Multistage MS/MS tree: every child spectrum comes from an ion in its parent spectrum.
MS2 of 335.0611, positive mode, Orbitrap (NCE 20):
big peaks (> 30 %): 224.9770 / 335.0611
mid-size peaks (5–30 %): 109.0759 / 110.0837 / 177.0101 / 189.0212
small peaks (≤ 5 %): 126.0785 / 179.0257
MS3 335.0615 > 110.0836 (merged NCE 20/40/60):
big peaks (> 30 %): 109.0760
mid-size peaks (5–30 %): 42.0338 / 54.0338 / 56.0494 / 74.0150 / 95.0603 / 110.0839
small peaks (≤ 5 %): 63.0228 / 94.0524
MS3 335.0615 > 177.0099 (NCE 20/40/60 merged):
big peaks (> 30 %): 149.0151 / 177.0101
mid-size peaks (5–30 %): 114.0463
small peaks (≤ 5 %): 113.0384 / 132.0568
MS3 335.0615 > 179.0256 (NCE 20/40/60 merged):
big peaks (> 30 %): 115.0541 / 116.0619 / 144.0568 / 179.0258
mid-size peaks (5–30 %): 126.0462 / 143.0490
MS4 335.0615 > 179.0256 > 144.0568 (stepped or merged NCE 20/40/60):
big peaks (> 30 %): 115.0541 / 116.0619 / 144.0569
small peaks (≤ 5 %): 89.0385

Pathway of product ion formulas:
C16H16ClN2O2S+ -(C10H6ClO2S)-> C6H10N2+
adduct	[M+H]+
formula	C16H15ClN2O2S
smiles	CCc1nc(C)cn1S(=O)(=O)c1ccc(Cl)c2ccccc12
